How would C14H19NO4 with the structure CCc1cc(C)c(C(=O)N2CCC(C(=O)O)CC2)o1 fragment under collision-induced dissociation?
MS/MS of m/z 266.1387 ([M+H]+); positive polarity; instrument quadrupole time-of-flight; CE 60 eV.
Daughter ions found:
# m/z (Th),rel_int %,label
66.0468,2,C5H6+
77.0390,19,C6H5+
79.0546,26,C6H7+
81.0707,15,C6H9+
91.0547,3,C7H7+
94.0417,24,C6H6O+
122.0368,21,C7H6O2+
137.0601,100,C8H9O2+
CCS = 160.8
